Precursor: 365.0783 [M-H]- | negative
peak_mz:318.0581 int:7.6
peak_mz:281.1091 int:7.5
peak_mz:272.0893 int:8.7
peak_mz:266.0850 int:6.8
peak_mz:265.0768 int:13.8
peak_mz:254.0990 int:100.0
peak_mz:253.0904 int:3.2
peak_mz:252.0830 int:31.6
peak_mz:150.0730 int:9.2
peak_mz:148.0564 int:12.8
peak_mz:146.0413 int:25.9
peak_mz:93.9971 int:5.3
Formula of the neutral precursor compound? C17H16F2N2O3S. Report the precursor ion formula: C17H15F2N2O3S-. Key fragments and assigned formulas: 254.0990 C16H13FNO-, 252.0830 C16H11FNO-, 146.0413 C9H5FN-. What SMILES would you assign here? CNS(=O)(=O)c1cc(C(=O)N2CCCc3cc(F)ccc32)ccc1F. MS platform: Bruker timsTOF Pro 2. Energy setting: 40 eV. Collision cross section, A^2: 183.3.
